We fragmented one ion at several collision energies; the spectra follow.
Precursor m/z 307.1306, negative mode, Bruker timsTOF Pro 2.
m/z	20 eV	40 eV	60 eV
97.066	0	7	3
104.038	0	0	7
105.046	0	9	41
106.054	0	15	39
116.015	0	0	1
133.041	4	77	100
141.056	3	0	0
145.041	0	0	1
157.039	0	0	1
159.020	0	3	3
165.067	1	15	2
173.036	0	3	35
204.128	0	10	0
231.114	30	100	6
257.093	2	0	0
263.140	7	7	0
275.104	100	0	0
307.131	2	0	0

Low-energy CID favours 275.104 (C14H15N2O4-), whereas high-energy CID favours 133.041 (C7H5N2O-).
- Give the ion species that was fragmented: [M-H]-
- Main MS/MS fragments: 275.104 C14H15N2O4-, 231.114 C13H15N2O2-, 204.128 C12H16N2O-, 173.036 C9H5N2O2-, 165.067 C8H9N2O2-, 133.041 C7H5N2O-, 106.054 C6H6N2-, 105.046 C6H5N2-
- What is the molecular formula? C15H20N2O5
- Structure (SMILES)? COC(=O)Nc1ccc(NC(=O)CC(C)(C)CC(=O)O)cc1
